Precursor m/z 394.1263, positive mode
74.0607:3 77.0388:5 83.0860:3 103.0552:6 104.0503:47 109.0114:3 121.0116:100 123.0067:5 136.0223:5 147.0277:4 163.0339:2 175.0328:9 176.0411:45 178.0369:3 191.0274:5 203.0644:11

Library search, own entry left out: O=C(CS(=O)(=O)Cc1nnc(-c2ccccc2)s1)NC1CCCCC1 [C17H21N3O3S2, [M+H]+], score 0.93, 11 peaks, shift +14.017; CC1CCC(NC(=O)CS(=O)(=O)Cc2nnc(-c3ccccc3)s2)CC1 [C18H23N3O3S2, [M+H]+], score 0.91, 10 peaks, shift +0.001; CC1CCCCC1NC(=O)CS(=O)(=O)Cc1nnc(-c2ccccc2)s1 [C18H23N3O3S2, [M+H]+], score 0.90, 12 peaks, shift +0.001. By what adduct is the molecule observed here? [M+H]+. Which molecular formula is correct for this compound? C18H23N3O3S2. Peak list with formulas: 176.0411 C9H8N2S+; 175.0328 C9H7N2S+; 77.0388 C6H5+. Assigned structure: CC(C(=O)NC1CCCCC1)S(=O)(=O)Cc1nnc(-c2ccccc2)s1. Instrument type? Bruker timsTOF Pro 2. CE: 60 eV. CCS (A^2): 195.1.
